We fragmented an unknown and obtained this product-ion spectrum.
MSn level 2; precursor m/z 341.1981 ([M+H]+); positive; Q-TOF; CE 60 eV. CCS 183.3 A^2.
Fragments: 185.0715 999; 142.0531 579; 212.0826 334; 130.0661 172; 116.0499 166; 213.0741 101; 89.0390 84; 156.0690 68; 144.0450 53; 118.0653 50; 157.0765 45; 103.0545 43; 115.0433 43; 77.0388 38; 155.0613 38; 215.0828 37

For [M+H]+ the neutral molecule weighs 341.1981 - 1.0073 = 340.1908.
Note: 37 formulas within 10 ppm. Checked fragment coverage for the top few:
C10H26FN8O2P +2.3 ppm, 59%
C19H24N4O2 +2.6 ppm, 95%
C9H22F2N10O2 +3.8 ppm, 53%
C14H25ClN8 +5.2 ppm, 68%
C17H23F3N4 +9.8 ppm, 55%
C19H24N4O2 explains the most fragment signal, so it is taken as the formula (+2.6 ppm, 10 rings plus double bonds).
Explaining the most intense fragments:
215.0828 C12H11N2O2+, loss of C7H14N2
212.0826 C12H10N3O+, loss of C7H15NO
185.0715 C11H9N2O+, loss of C8H16N2O
157.0765 C10H9N2+, loss of C9H16N2O2
156.0690 C10H8N2+, loss of C9H17N2O2
155.0613 C10H7N2+, loss of C9H18N2O2
142.0531 C9H6N2+, loss of C10H19N2O2
77.0388 C6H5+, loss of C13H20N4O2; phenyl
Product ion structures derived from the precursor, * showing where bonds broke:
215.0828 *C(=O)c1nn(-c2ccccc2)c(C)cc1=O
185.0715 *c1nn(-c2ccccc2)c(C)cc1=O
77.0388 *c1ccccc1
Confirmed: c1(=O)cc(C)n(-c2ccccc2)nc1C(=O)N1CCCN(CC)CC1 (C19H24N4O2).
